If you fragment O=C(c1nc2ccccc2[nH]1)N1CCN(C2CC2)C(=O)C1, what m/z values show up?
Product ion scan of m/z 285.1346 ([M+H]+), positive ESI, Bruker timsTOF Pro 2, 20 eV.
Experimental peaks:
ABUNDANT, > 30 %: m/z 188.0825 [C10H10N3O+],228.0775 [C12H10N3O2+],257.1403 [C14H17N4O+],285.1352 [C15H17N4O2+]
LESS ABUNDANT, 5–30 %: m/z 119.0610 [C7H7N2+],139.0871 [C7H11N2O+],241.1457 [C14H17N4+]
LOW ABUNDANCE, ≤ 5 %: m/z 112.0995 [C6H12N2+]
